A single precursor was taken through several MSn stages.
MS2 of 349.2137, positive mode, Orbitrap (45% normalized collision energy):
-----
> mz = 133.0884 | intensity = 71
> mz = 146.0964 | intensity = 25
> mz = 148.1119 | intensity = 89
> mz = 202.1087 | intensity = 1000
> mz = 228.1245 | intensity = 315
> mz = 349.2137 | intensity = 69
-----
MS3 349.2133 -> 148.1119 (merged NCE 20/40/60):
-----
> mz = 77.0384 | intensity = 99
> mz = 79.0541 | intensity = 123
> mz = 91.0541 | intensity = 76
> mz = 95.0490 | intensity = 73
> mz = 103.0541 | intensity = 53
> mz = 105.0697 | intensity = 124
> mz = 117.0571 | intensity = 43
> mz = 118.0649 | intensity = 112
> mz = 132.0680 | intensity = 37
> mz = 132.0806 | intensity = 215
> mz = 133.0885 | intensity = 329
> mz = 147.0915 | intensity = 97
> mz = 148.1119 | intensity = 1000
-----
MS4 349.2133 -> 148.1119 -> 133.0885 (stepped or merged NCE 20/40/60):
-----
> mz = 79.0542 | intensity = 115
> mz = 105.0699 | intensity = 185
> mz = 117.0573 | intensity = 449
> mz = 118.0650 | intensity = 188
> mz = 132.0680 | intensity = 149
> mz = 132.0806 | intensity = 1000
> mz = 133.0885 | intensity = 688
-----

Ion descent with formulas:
C20H25N6+ -(C10H11N5)-> C10H14N+ -(CH3)-> C9H11N+
1. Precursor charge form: [M+H]+
2. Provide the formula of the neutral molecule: C20H24N6
3. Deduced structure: Cc1cnn(-c2cc(N3CCN(c4cccc(C)c4C)CC3)ncn2)c1
